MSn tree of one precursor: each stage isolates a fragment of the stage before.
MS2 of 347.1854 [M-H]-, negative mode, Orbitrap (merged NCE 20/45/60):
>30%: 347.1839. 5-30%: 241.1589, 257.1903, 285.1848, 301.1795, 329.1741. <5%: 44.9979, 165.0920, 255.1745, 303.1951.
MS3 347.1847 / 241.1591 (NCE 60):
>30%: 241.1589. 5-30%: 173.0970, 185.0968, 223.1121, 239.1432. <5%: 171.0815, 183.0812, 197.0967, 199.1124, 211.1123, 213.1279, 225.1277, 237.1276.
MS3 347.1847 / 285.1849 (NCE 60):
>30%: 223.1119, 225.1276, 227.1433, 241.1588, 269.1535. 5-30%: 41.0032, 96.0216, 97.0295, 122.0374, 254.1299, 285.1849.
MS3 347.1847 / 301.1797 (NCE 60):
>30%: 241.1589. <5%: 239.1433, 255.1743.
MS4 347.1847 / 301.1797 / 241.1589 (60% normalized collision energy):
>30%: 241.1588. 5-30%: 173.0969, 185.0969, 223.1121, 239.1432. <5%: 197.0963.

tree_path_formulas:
C20H27O5-, minus C3H6O4 gives C17H21O-
C20H27O5-, minus CH2O3 gives C19H25O2-
C20H27O5-, minus CH2O2 gives C19H25O3-, minus C2H4O2 gives C17H21O-
{"formula": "C20H28O5", "smiles": "C=C1CC2(C(=O)O)CC1CCC2C1(C)CCCC2(C)C(=O)OC(O)C21"}
